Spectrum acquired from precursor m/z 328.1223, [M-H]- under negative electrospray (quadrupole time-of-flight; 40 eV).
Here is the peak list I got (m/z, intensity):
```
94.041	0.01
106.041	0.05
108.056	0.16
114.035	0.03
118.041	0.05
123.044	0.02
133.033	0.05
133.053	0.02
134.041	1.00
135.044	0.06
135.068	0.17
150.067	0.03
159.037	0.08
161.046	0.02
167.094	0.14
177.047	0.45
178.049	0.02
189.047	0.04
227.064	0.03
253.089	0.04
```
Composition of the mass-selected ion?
C16H15FN5O2-
Interpret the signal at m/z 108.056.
C5H6N3-
Elemental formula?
C16H16FN5O2
Connectivity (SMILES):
COC1CC(c2ncn[nH]2)N(C(=O)c2cc3c(F)cccc3[nH]2)C1
